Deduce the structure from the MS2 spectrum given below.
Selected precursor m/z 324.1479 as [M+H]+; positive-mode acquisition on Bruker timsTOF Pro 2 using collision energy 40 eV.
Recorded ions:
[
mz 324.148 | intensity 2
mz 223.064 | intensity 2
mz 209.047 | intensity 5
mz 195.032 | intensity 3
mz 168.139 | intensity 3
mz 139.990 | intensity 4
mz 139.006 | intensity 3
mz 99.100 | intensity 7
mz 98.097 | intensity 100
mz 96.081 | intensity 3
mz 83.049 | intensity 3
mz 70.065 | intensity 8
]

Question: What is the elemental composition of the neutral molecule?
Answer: C16H22ClN3O2
Question: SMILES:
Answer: C1(NC(=O)c2cc(Cl)ccn2)CCN(CC2CCOC2)CC1
